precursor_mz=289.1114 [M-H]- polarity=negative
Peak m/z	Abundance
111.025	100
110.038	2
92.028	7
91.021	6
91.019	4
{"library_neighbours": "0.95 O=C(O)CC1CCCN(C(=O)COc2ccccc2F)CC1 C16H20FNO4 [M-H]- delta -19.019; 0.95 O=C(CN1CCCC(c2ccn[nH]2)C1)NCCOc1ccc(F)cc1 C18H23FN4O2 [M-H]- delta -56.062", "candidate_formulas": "C14H15FN4O2 (+2.7 ppm), C14H23FOS2 (+4.3 ppm), C8H17F3N4O4 (-5.2 ppm), C7H20F2N6S2 (+9.6 ppm); 30 CHNOPSFCl formulas within 10 ppm", "formula": "C14H15FN4O2", "fragments": "111.025 C6H4FO-; 91.019 C6H3O-", "smiles": "CCNC(=O)CNc1nccc(Oc2ccc(F)cc2)n1", "instrument": "Bruker timsTOF Pro 2", "collision_energy": "60 eV", "ccs": "171.0"}
